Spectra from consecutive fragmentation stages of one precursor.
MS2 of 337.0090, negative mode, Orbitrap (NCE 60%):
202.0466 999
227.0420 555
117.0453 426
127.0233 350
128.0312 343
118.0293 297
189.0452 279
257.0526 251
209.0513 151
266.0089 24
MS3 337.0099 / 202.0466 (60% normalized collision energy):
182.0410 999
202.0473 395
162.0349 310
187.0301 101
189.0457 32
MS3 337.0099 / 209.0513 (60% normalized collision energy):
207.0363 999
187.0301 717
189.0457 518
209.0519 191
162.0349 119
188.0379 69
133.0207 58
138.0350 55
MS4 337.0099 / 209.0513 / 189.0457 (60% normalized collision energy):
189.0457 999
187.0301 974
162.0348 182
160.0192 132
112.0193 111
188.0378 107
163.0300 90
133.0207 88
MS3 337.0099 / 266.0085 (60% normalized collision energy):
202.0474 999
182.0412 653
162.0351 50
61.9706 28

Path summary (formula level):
C14H7F2N2O4S-, minus C2HNO2 gives C12H6F2NO2S-
{"adduct": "[M-H]-", "formula": "C14H8F2N2O4S", "smiles": "N#Cc1ccccc1S(=O)(=O)Nc1cc(F)c(F)cc1C(=O)O"}
